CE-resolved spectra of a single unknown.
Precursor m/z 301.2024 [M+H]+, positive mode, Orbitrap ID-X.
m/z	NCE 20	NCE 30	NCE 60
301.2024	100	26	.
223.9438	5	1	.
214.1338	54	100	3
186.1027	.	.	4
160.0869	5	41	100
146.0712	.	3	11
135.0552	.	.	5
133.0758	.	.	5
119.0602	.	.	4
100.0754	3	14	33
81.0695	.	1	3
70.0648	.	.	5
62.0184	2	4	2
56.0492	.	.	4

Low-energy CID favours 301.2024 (C17H25N4O+), whereas high-energy CID favours 160.0869 (C9H10N3+).
Q: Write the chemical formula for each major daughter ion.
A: 214.1338 C13H16N3+, 160.0869 C9H10N3+, 146.0712 C8H8N3+, 100.0754 C5H10NO+
Q: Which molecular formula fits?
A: C17H24N4O
Q: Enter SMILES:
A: Cc1nc(N2CCCC(CN3CCOCC3)C2)ccc1C#N
